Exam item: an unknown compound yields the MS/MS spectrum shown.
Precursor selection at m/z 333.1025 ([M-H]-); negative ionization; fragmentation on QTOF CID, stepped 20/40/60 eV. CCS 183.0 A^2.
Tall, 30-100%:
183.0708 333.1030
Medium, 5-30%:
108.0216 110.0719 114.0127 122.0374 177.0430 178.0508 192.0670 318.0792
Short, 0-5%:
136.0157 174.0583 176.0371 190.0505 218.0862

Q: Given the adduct [M-H]-, what is the neutral mass? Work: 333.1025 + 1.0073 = 334.1098 Da.
Elemental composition C15H18N4O3S (-0.6 ppm, RDBE 9), picked from 76 formulas within 10 ppm.
Fragment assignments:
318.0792 C14H14N4O3S-, loss of a methyl radical (CH3)
192.0670 C10H10NO3-, loss of C5H7N3S
183.0708 C7H11N4S-, loss of C8H6O3
178.0508 C9H8NO3-, loss of C6H9N3S
114.0127 C3H4N3S-, loss of C12H13NO3
Cleavage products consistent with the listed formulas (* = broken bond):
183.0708 *N1CCN(c2nnc(C)s2)CC1
114.0127 *N(*)c1nnc(C)s1
Spectrum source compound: N1(c2nnc(C)s2)CCN(C(=O)c2cccc(OC)c2O)CC1, C15H18N4O3S.
